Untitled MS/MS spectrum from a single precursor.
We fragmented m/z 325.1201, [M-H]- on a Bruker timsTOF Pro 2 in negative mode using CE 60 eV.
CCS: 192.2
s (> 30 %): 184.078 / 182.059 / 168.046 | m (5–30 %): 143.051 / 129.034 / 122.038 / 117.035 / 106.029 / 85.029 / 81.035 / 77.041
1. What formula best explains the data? C18H18N2O4
2. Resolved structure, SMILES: O=C(O)C1CCCN1C(=O)c1nc(-c2ccccc2)oc1C1CC1
